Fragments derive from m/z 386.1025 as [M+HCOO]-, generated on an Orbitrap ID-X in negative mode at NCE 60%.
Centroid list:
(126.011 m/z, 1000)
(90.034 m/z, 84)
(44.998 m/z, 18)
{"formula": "C17H16ClN5O", "smiles": "Cn1nc(-c2ccccn2)cc1CNC(=O)Nc1ccccc1Cl"}
